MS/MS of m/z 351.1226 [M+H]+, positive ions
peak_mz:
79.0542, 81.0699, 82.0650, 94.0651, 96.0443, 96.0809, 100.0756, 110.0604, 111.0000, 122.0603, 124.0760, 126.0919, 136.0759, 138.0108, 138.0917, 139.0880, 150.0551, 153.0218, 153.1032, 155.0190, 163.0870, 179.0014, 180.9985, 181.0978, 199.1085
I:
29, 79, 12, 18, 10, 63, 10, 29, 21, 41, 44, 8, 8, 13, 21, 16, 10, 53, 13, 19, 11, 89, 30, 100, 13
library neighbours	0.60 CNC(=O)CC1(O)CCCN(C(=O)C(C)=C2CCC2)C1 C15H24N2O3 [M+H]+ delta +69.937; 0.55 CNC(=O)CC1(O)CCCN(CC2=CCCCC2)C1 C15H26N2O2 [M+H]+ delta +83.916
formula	C16H19ClN4O3
precursor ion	C16H20ClN4O3+
fragments	179.0014 C8H4ClN2O+; 153.0218 C7H6ClN2+; 124.0760 C7H10NO+; 96.0809 C6H10N+; 81.0699 C6H9+
smiles	CNC(=O)CC1(O)CCCN(c2nc(-c3cccc(Cl)c3)no2)C1
instrument	Bruker timsTOF Pro 2
collision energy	40 eV
ccs	177.6
